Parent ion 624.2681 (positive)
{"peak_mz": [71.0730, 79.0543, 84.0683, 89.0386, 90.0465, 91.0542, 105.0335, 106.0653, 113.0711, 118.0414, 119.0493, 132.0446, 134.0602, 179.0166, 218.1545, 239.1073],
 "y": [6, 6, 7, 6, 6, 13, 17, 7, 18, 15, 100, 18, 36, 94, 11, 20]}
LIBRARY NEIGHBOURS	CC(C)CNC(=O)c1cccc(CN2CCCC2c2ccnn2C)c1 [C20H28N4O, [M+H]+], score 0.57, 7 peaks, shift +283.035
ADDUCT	[M+H]+
CANDIDATE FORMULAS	C32H41N5O4S2 (+1.3 ppm), C24H42F5N5O4S2 (+1.6 ppm), C30H43FN3O6PS (+2.2 ppm), C25H44F3NO11S (+3.4 ppm), C36H33N9S (+4.6 ppm); 295 CHNOPSFCl formulas within 5 ppm
FORMULA	C32H41N5O4S2
PRECURSOR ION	C32H42N5O4S2+
CLASS	Benzene and substituted derivatives / Toluenes
SMILES	COc1cc(C)c(Sc2cnc(NC(=O)c3ccc(CNC(C)C(C)(C)C)cc3)s2)cc1C(=O)N1CCN(C(C)=O)CC1
INSTRUMENT	Orbitrap ID-X
COLLISION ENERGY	NCE 60%
